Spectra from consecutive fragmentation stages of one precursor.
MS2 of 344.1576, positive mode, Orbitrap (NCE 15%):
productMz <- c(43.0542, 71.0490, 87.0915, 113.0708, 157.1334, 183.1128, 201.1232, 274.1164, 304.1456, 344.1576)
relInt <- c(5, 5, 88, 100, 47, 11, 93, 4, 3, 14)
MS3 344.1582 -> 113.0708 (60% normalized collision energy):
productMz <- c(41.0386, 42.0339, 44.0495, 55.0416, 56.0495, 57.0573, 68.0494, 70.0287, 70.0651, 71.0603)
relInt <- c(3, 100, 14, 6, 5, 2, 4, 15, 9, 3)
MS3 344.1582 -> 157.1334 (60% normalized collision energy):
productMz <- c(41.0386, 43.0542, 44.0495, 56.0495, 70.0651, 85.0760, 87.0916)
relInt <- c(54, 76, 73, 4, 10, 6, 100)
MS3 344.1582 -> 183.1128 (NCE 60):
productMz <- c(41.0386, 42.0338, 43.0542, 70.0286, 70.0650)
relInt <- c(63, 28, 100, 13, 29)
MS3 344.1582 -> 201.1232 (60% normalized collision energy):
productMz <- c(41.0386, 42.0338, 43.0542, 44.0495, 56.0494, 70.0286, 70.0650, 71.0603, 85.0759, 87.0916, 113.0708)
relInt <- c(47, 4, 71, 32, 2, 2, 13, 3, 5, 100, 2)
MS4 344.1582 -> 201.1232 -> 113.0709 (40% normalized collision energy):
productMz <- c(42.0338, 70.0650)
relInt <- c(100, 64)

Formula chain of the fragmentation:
C16H21F3N3O2+ -(C11H12F3NO)-> C5H9N2O+
C16H21F3N3O2+ -(C8H4F3NO)-> C8H17N2O+
C16H21F3N3O2+ -(C7H6F3N)-> C9H15N2O2+
Question: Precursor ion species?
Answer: [M+H]+
Question: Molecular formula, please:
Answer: C16H20F3N3O2
Question: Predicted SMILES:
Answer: CC(C)C(=O)N1CCN(C(=O)Nc2ccccc2C(F)(F)F)CC1
